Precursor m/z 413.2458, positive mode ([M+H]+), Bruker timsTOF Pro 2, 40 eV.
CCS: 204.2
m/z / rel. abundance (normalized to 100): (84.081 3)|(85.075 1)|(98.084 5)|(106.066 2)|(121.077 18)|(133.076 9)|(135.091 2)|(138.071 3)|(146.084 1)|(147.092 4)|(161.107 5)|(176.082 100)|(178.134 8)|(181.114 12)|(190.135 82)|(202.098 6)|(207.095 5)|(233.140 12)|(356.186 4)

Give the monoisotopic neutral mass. 412.2387
Which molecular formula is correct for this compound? C22H29FN6O
In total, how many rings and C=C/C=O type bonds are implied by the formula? 11
Does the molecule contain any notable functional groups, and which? tertiary amine; aniline nitrogen; urea; benzene ring; pyridine; piperazine; aryl fluoride
Translate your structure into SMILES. CN1CCN(c2ccc(CNC(=O)N3CCN(c4ccccc4F)CC3)cn2)CC1
